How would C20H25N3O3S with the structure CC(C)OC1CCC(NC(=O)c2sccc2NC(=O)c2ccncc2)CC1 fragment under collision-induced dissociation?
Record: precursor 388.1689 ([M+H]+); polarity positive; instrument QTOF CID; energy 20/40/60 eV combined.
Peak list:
data = {
    231.0237: 1000,
    388.1701: 185,
    158.1547: 161,
    203.0282: 87,
    106.0293: 70,
    98.0970: 52,
    81.0703: 45,
    205.0440: 34,
    151.9807: 28,
    328.1123: 22
}
